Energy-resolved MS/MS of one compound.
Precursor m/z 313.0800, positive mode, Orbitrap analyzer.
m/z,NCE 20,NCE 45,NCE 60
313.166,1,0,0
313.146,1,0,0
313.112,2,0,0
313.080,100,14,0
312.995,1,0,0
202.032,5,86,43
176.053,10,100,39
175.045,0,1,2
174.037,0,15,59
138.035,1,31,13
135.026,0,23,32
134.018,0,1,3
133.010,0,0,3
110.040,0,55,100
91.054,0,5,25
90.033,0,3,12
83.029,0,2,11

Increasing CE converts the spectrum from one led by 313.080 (C17H14FN2OS+) to one led by 110.040 (C6H5FN+).
ADDUCT: [M+H]+
FORMULA: C17H13FN2OS
SMILES: Cc1nc(-c2ccc(C(=O)Nc3ccccc3F)cc2)cs1
